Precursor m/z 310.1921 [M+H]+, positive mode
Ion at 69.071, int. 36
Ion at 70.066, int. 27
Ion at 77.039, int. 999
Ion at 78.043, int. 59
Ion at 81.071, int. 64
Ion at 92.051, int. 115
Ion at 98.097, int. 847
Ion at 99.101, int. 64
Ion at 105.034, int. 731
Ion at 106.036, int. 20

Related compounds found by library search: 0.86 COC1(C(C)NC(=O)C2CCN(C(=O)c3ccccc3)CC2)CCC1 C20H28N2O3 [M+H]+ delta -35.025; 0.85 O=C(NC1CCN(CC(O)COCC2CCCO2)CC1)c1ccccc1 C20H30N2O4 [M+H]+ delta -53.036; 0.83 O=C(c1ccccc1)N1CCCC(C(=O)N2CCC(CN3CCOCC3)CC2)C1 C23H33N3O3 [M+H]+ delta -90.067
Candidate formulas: C16H24FN3O2 (-1.4 ppm), C19H23N3O (+2.3 ppm), C13H28ClN3O3 (+9.4 ppm); 16 CHNOPSFCl formulas within 10 ppm
Formula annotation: C19H23N3O
Peak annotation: 105.034 C7H5O+, 98.097 C6H12N+, 92.051 C6H6N+, 81.071 C6H9+, 77.039 C6H5+
Key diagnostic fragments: 105.034 = benzoyl; 77.039 = phenyl
Candidate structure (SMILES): O=C(c1ccccc1)N(Cc1ccccn1)C1CCCNCC1
Can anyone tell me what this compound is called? N-(azepan-4-yl)-N-[(pyridin-2-yl)methyl]benzamide
Instrument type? Bruker timsTOF Pro 2
Which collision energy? 60 eV
Collision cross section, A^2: 174.1
